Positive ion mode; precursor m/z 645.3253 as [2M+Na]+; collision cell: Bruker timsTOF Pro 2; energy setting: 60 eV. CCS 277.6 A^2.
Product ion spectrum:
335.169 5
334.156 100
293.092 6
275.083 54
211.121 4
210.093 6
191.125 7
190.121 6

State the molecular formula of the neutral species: C15H25N3O2S. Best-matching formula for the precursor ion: C30H50N6NaO4S2+. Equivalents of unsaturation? 5. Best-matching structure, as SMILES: CN(C)S(C)(=O)=NC(=O)c1ccc(NCC(C)(C)C)cc1.
